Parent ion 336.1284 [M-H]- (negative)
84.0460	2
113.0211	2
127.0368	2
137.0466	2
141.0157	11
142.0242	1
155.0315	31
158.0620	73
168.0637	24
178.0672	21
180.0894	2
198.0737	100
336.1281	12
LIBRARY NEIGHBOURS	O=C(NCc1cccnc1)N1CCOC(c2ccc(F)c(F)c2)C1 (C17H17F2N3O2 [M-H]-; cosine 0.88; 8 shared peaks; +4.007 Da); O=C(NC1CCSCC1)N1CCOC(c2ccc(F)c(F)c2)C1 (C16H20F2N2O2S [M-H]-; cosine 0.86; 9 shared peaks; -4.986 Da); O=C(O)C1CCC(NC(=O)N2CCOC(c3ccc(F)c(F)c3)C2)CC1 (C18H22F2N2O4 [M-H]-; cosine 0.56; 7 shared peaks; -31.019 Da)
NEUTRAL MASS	337.1350
FORMULA	C15H17F2N5O2
FRAGMENTS	198.0737 C10H10F2NO-; 178.0672 C10H9FNO-; 168.0637 C9H8F2N-; 155.0315 C8H5F2O-; 141.0157 C7H3F2O-
SMILES	N1(C(=O)NCc2ncnn2C)CCOC(c2ccc(F)c(F)c2)C1
INSTRUMENT	Bruker timsTOF Pro 2
COLLISION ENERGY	20 eV
CCS	177.6
